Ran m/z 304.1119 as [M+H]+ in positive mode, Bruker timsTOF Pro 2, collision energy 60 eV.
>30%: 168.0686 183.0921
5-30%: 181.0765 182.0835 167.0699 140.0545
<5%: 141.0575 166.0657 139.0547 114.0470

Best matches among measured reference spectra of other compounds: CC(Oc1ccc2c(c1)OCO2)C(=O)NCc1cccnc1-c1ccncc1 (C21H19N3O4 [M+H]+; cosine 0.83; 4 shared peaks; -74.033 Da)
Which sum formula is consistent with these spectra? C15H17N3O2S
Any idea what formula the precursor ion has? C15H18N3O2S+
What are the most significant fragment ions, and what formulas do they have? 183.0921 C12H11N2+, 181.0765 C12H9N2+, 168.0686 C11H8N2+
Compound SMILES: Nc1ncccc1-c1cccc(CN2CCCS2(=O)=O)c1
Identity: 2-{[3-(2-aminopyridin-3-yl)phenyl]methyl}-1lambda6,2-thiazolidine-1,1-dione
